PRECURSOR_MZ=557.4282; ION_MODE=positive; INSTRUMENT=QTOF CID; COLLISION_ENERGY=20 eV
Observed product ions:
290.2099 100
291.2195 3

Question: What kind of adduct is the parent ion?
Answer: [2M+Na]+
Question: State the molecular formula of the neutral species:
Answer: C16H29NO2
Question: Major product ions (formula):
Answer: 290.2099 C16H29NNaO2+
